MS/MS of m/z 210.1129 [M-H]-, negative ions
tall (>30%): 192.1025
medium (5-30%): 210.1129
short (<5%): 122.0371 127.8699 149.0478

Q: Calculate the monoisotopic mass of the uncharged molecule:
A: 211.1208
Q: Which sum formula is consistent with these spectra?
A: C11H17NO3
Q: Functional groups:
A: phenol; alcohol; secondary amine; benzene ring
Q: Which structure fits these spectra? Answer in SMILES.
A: c1(C(O)CNC(C)C)ccc(O)c(O)c1
Q: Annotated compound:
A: Isoproterenol
Q: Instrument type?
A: Orbitrap ID-X
Q: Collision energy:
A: 20% (normalized)
